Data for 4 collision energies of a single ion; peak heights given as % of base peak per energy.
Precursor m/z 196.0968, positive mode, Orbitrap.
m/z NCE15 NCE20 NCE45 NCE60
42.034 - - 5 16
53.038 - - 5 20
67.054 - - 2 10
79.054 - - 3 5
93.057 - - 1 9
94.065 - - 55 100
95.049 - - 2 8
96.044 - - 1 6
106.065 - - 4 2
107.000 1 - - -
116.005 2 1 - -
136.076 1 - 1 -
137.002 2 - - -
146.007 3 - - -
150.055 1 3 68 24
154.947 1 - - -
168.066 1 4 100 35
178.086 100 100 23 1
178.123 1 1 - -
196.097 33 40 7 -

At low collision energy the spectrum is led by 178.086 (C10H12NO2+); at high energy, 94.065 (C6H8N+) takes over.
The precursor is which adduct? [M+H]+
Which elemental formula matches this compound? C10H13NO3
Top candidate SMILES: CCn1c(C)cc(C)c(C(=O)O)c1=O
